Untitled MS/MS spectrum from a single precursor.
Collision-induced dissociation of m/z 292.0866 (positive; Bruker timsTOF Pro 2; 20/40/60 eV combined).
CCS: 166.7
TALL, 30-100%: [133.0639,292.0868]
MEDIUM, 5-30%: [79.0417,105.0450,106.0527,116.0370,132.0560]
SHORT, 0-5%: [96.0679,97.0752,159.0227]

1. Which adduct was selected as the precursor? [M+H]+
2. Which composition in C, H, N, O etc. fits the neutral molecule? C12H13N5O2S
3. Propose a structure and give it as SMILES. [nH]1ncc2c(NS(=O)(=O)c3cn(C)nc3C)cccc12
4. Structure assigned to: N-(1H-indazol-4-yl)-1,3-dimethyl-1H-pyrazole-4-sulfonamide
